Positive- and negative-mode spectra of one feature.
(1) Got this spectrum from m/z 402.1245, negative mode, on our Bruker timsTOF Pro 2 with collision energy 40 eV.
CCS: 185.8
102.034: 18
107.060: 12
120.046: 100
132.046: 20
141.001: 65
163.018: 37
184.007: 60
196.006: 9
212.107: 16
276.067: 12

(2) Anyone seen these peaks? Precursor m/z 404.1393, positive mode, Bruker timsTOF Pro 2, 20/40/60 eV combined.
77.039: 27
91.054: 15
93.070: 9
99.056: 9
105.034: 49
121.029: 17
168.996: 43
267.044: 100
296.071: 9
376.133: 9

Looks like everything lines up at 403.1318 from 402.1245 as [M-H]-; 403.1320 from 404.1393 as [M+H]+ neutral.
Formula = C18H21N5O4S
Fragments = from the [M+H]+ precursor, 267.044 C11H11N2O4S+, 168.996 C7H5O3S+, 105.034 C7H5O+, 91.054 C7H7+, 77.039 C6H5+
Smiles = C#CCCC1(CCNC(=O)c2cccc(S(=O)(=O)N3CCNC(=O)C3)c2)N=N1
